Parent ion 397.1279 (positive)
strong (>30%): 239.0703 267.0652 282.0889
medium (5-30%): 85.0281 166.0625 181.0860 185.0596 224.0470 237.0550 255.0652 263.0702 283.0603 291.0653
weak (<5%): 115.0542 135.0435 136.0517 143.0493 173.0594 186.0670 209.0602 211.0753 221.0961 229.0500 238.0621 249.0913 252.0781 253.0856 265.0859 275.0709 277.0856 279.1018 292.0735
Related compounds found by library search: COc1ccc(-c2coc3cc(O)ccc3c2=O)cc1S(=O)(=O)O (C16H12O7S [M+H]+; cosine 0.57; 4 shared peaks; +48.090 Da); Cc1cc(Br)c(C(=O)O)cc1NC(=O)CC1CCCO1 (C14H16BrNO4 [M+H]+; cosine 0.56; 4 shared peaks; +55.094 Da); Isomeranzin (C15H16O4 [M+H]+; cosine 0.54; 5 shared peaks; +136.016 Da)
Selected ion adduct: [M+H-H2O]+
Suggest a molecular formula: C22H22O8
What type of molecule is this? Lignans, neolignans and related compounds > Lignan lactones > Podophyllotoxins
How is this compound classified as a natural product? Shikimates and Phenylpropanoids; Lignans
Please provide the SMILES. COc1cc(C2c3cc4c(cc3C(O)C3COC(=O)C23)OCO4)cc(OC)c1OC
Known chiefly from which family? Berberidaceae
Instrument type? Orbitrap ID-X
Collision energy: NCE 60%
